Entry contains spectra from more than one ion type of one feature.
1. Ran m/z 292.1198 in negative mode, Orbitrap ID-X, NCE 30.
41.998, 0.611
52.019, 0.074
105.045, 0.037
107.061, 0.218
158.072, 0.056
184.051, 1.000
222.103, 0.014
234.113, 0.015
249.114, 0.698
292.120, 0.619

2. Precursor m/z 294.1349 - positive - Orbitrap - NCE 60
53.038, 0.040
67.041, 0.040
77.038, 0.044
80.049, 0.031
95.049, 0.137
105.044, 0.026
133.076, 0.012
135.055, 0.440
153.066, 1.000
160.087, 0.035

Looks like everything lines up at 293.1271 from 292.1198 as [M-H]-, 293.1276 from 294.1349 as [M+H]+ neutral.
Write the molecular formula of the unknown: C16H15N5O. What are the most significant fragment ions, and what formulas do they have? from the [M+H]+ precursor, 160.087 C9H10N3+; 135.055 C7H7N2O+; 77.038 C6H5+. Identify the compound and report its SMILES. O=C(Nc1cccc(-c2ccn[nH]2)c1)c1n[nH]c2c1CCC2.
